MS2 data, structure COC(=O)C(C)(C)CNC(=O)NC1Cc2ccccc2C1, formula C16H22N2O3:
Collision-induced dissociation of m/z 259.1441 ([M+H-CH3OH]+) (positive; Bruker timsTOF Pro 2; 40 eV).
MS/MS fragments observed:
Mass|Rel. Int. [%]
117.0707|100
72.0823|50
100.0769|31
115.0552|22
91.0547|11
71.0488|7
